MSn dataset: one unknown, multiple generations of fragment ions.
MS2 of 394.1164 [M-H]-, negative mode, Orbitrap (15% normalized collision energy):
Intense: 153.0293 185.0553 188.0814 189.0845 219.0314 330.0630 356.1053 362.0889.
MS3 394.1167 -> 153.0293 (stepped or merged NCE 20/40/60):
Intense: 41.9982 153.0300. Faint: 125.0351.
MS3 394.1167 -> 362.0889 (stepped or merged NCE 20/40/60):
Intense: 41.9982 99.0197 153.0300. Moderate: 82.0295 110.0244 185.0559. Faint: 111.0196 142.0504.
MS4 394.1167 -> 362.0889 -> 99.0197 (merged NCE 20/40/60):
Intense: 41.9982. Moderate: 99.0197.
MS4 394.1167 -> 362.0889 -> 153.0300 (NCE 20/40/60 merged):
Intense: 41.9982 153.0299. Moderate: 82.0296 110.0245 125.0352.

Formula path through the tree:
C18H21ClN3O5- -(CH4O)-> C17H17ClN3O4- -(C14H14ClNO2)-> C3H3N2O2-
C18H21ClN3O5- -(CH4O)-> C17H17ClN3O4- -(C11H12ClNO)-> C6H5N2O3-
Formula	C18H22ClN3O5
Smiles	COC(=O)CCC(NC(=O)NCCc1c[nH]c2ccc(Cl)cc12)C(=O)OC
